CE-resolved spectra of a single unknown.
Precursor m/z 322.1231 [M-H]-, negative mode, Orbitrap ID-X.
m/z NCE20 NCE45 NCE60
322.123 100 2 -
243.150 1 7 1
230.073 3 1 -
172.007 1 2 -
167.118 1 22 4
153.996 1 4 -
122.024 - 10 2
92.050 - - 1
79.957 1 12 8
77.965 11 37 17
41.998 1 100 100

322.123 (C15H20N3O3S-) rules the low-energy spectrum, and 41.998 (CNO-) rules the high-energy one.
fragments: 167.118 C9H15N2O-, 79.957 O3S-, 77.965 NO2S-, 41.998 CNO-
formula: C15H21N3O3S
smiles: O=C(NS(=O)(=O)Cc1ccccn1)C1CC1C1CCNCC1
